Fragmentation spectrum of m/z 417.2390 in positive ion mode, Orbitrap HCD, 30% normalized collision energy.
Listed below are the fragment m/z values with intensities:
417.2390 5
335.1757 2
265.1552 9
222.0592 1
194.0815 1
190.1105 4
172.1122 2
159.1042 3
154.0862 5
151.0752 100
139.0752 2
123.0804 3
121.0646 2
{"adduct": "[M+H]+", "formula": "C23H32N2O5", "smiles": "COc1ccc(OC)c(COCC(O)CN2CCN(c3ccccc3OC)CC2)c1"}
